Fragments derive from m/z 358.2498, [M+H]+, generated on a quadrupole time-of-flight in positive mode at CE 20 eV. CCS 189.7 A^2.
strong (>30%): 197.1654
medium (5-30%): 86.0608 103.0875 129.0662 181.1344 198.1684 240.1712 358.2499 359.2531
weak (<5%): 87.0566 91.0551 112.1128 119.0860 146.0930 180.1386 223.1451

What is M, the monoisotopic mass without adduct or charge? 357.2416. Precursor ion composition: C21H32N3O2+. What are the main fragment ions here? 240.1712 C12H22N3O2+, 197.1654 C11H21N2O+, 86.0608 C4H8NO+. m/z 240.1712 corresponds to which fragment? C12H22N3O2+. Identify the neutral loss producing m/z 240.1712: C9H10. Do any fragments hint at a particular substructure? 91.0551 = benzyl/tropylium. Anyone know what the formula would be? C21H31N3O2. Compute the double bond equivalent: 8. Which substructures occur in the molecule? amide, urea, benzene ring, piperazine. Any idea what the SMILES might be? CCC(NC(=O)N1CCN(C(C)=O)C2(CCCCC2)C1)c1ccccc1.
